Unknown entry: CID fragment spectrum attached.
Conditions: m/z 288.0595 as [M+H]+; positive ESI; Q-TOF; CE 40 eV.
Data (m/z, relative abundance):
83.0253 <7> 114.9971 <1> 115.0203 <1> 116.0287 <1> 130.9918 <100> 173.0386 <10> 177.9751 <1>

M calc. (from [M+H]+): 288.0595 - 1.0073 = 287.0522 Da
formula_candidates=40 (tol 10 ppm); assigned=C9H13N5O2S2; error=+4.0 ppm; rdbe=6
Given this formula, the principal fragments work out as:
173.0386 C6H9N2O2S+, loss of C3H5N3S
130.9918 C3H3N2O2S+, loss of C6H11N3S
Substructure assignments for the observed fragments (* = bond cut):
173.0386 *S(=O)(=O)c1cnn(C(C)C)c1
130.9918 *n1cc(S(*)(=O)=O)cn1
Pretty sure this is N-(5-methyl-1,3,4-thiadiazol-2-yl)-1-(propan-2-yl)-1H-pyrazole-4-sulfonamide, C9H13N5O2S2, SMILES Cc1nnc(NS(=O)(=O)c2cnn(C(C)C)c2)s1.
